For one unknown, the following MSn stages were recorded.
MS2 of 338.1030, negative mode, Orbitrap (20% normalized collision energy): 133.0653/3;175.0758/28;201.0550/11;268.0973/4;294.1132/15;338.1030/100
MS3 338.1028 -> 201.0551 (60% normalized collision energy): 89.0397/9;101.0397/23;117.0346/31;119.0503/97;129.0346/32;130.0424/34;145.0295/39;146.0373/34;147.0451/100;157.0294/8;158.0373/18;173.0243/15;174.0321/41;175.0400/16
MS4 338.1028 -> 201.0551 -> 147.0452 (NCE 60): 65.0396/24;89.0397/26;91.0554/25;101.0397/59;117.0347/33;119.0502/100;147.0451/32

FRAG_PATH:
C19H16NO5- -(C7H7NO2)-> C12H9O3- -(C3H2O)-> C9H7O2-
- What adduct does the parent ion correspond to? [M-H]-
- Empirical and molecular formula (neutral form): C19H17NO5
- Proposed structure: O=C(O)c1ccc(NC(=O)C2CC2c2ccc3c(c2)OCCO3)cc1
